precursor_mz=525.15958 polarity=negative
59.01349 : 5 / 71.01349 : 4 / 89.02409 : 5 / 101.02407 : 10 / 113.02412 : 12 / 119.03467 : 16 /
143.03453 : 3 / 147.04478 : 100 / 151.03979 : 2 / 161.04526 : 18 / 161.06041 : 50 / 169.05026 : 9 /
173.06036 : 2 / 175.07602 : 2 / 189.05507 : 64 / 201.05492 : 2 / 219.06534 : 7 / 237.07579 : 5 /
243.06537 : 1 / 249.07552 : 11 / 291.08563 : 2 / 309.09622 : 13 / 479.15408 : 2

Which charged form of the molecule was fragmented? [M+HCOO]-. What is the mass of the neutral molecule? 480.1632. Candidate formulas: C16H32F3N4O3PS2 (+1.7 ppm), C19H23F2N8O3P (+3.1 ppm), C23H28O11 (-3.7 ppm), C17H27Cl2F5N6 (+4.0 ppm), C18H19F3N10O3 (+4.2 ppm); 174 CHNOPSFCl formulas within 5 ppm. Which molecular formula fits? C23H28O11. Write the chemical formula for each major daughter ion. 309.09622 C15H17O7-, 249.07552 C13H13O5-, 189.05507 C11H9O3-, 161.06041 C10H9O2-, 161.04526 C6H9O5-, 147.04478 C9H7O2-, 119.03467 C4H7O4-, 113.02412 C5H5O3-. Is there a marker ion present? 113.02412 = hexuronic-acid or hexose ring fragment. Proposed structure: O=C(OC)C1=CC(O)C(O)C(OC2OC(COC(=O)C=Cc3ccccc3)C(O)C(O)C2O)C1. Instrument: Orbitrap ID-X. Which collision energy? 15% (normalized).
